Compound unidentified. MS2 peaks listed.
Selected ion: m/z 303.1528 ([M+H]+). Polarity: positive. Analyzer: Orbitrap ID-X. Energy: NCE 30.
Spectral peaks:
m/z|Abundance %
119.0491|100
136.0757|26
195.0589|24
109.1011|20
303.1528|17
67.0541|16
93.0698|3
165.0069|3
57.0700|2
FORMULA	C17H22N2OS
NAME	N-({[2-(1-cyclohexen-1-yl)ethyl]amino}carbonothioyl)-2-methylbenzamide
SMILES	Cc1ccccc1C(=O)NC(=S)NCCC1=CCCCC1
